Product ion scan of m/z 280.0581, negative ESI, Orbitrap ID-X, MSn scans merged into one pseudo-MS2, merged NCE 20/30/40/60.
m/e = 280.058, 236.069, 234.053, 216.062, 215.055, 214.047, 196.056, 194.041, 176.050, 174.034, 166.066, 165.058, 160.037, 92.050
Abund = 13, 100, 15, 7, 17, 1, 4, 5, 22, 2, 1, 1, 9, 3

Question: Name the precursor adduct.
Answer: [M-H]-
Question: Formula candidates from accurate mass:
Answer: C10H17FNO3PS (+1.1 ppm), C14H10F3NO2 (-3.5 ppm), C8H15ClF3NO4 (+4.3 ppm); 20 CHNOPSFCl formulas within 5 ppm
Question: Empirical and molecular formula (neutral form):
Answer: C14H10F3NO2
Question: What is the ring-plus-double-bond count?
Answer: 9
Question: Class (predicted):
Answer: Benzenoids > Benzene and substituted derivatives > Benzoic acids and derivatives
Question: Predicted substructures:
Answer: carboxylic acid, aniline nitrogen, benzene ring, trifluoromethyl
Question: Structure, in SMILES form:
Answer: O=C(O)c1ccccc1Nc1cccc(C(F)(F)F)c1
Question: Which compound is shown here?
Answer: flufenamic acid
